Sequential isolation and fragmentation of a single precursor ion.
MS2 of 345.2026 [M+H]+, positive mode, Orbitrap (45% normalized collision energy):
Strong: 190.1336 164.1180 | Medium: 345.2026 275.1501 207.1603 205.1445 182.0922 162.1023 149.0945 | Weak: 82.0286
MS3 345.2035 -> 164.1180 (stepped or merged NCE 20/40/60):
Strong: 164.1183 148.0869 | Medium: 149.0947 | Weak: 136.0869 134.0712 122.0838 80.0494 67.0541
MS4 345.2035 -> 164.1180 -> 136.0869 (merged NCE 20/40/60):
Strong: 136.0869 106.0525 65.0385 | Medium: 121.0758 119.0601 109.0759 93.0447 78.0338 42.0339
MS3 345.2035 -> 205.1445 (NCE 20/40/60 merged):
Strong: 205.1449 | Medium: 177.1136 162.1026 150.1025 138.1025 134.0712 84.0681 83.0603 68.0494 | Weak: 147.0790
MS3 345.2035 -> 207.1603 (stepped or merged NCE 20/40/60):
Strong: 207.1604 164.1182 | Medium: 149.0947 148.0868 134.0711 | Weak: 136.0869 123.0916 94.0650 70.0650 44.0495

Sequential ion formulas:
C17H25N6O2+ -(C8H11N3O2)-> C9H14N3+ -(C2H4)-> C7H10N3+
C17H25N6O2+ -(C6H8N2O2)-> C11H17N4+
C17H25N6O2+ -(C6H6N2O2)-> C11H19N4+
Q: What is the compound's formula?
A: C17H24N6O2
Q: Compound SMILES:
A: CCc1c(C)ncnc1N1CCN(c2cc(=O)n(C)c(=O)n2C)CC1
